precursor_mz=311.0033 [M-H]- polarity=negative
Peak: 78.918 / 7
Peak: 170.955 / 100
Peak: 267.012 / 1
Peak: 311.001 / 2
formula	C12H13BrN2O3
smiles	O=C(O)C1CCC(C(=O)Nc2ccc(Br)cn2)C1
instrument	Orbitrap ID-X
collision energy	NCE 30%
